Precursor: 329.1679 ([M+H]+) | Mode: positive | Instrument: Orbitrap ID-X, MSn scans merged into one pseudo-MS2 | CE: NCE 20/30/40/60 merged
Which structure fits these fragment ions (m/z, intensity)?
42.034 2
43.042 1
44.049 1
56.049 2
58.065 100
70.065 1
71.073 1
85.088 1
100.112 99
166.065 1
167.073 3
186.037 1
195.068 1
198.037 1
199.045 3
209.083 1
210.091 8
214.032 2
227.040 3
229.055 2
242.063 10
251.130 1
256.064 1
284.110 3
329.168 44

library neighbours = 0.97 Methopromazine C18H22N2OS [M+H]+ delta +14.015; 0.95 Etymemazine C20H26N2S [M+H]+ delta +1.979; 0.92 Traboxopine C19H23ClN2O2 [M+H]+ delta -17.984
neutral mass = 328.1609
formula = C19H24N2OS
diagnostic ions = 58.065 = dimethyliminium
class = Organoheterocyclic compounds > Benzothiazines > Phenothiazines
smiles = COc1ccc2c(c1)N(CC(C)CN(C)C)c1ccccc1S2
name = Levomepromazine
